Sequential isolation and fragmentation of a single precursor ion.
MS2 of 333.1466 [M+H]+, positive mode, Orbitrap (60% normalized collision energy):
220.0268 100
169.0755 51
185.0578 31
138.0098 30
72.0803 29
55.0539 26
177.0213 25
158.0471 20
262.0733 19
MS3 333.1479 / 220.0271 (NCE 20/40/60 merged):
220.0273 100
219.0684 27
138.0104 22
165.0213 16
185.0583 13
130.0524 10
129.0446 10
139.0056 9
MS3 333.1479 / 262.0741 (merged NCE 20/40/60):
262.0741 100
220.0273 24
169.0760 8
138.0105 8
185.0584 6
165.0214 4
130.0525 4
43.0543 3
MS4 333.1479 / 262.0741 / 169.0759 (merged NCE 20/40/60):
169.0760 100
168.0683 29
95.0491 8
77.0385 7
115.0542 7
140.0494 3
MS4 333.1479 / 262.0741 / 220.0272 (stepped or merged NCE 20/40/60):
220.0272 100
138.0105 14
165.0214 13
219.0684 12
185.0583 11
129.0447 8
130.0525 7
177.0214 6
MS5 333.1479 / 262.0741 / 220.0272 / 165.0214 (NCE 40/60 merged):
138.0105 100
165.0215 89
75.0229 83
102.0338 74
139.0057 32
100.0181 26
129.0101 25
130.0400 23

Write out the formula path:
C17H22ClN4O+, minus C7H15N gives C10H7ClN3O+
C17H22ClN4O+, minus C4H9N gives C13H13ClN3O+, minus C2H4ClNO gives C11H9N2+
C17H22ClN4O+, minus C4H9N gives C13H13ClN3O+, minus C3H6 gives C10H7ClN3O+, minus C2HNO gives C8H6ClN2+
FORMULA	C17H21ClN4O
SMILES	CC1CN(C(=O)Nc2cnn(-c3ccccc3Cl)c2C(C)C)C1
NAME	N-[1-(2-chlorophenyl)-5-(propan-2-yl)-1H-pyrazol-4-yl]-3-methylazetidine-1-carboxamide
